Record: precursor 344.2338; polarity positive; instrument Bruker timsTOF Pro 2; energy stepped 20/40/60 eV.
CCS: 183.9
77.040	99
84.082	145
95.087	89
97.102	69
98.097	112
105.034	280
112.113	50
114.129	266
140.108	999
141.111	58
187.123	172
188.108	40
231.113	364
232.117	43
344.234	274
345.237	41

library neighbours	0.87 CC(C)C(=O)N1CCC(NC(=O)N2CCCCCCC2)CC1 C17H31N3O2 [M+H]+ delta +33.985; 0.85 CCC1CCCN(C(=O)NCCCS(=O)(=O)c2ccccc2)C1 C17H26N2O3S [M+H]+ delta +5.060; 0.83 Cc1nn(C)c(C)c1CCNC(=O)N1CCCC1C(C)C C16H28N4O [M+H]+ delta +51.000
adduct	[M+H]+
candidate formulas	C20H29N3O2 (+1.6 ppm), C18H34NO3P (-3.2 ppm), C17H33ClF3N (+3.4 ppm); 21 CHNOPSFCl formulas within 10 ppm
formula	C20H29N3O2
fragments	231.113 C13H15N2O2+, 187.123 C12H15N2+, 140.108 C8H14NO+, 114.129 C7H16N+, 105.034 C7H5O+, 98.097 C6H12N+, 84.082 C5H10N+, 77.040 C6H5+
rdbe	8
groups	amide, urea, benzene ring, piperidine, pyrrolidine
smiles	CC(C)C1CCCN1C(=O)NC1CCN(C(=O)c2ccccc2)CC1
